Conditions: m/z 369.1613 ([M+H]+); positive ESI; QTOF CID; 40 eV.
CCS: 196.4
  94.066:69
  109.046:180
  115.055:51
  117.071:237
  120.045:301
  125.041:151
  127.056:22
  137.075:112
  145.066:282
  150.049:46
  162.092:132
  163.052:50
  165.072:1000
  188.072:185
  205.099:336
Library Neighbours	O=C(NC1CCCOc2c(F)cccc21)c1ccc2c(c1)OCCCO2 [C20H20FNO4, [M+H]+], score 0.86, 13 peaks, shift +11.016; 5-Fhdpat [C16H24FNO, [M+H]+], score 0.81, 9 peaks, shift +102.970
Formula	C21H21FN2O3
Precursor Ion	C21H22FN2O3+
Fragments	165.072 C10H10FO+; 150.049 C9H7FO+; 137.075 C9H10F+; 125.041 C7H6FO+; 109.046 C7H6F+
Diagnostic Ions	109.046 = fluorobenzyl
Smiles	O=C(NC1CCCOc2c(F)cccc21)c1ccc(NC(=O)C2CC2)cc1
